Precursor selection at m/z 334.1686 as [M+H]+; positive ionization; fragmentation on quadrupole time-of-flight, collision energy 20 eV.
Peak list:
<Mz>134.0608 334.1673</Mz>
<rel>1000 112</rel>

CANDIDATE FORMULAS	C16H29ClNO2P (-3.4 ppm), C16H20FN5O2 (+3.7 ppm), C17H29Cl2NO (-3.9 ppm), C14H28N3O2PS (-8.0 ppm); 35 CHNOPSFCl formulas within 10 ppm
FORMULA	C16H20FN5O2
PRECURSOR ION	C16H21FN5O2+
GROUPS	amide, pyridine, pyrrolidine
SMILES	Cc1nnc(N2CC(F)CC2CNC(=O)CCc2ccccn2)o1
